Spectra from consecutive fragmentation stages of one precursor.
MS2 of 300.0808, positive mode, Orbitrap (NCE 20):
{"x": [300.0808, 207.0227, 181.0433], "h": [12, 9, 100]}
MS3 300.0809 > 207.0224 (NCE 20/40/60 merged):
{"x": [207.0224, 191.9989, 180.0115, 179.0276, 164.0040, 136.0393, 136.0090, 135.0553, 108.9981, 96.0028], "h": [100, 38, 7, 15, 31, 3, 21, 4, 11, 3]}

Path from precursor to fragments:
C15H14N3O2S+ -(C6H7N)-> C9H7N2O2S+
ADDUCT: [M+H]+
FORMULA: C15H13N3O2S
SMILES: COc1ccc2nc(NC(=O)Nc3ccccc3)sc2c1
NAME: Frentizole
